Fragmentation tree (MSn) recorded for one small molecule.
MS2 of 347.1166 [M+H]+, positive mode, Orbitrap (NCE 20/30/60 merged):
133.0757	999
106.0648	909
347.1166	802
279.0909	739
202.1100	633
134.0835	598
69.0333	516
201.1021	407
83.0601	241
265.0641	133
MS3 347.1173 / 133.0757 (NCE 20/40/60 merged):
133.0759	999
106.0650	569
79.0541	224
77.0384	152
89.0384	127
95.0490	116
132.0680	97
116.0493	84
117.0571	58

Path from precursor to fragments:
C16H19N4O3S+, minus C8H10N2O3S gives C8H9N2+
Formula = C16H18N4O3S
Smiles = Cn1cc(S(=O)(=O)Nc2ccc3c(c2)N(C(=O)C2CC2)CC3)cn1
